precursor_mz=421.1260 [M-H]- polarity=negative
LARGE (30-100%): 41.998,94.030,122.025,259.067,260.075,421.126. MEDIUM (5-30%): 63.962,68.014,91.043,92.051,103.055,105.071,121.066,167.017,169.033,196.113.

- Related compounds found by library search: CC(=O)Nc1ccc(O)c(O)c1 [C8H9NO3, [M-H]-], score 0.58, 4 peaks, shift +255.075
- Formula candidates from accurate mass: C20H26N2O4S2 (-0.3 ppm), C15H18F4N6O4 (+1.7 ppm), C26H16F2N4 (-2.4 ppm), C19H31ClO4S2 (-4.6 ppm); 112 CHNOPSFCl formulas within 5 ppm
- Suggest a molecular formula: C20H26N2O4S2
- Best-matching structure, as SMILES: Cc1ccc(C)c(S(=O)(=O)Nc2ccc(S(=O)(=O)NC3CCCCC3)cc2)c1
- Which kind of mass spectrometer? Orbitrap ID-X, MSn scans merged into one pseudo-MS2
- Energy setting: merged NCE 20/40/60
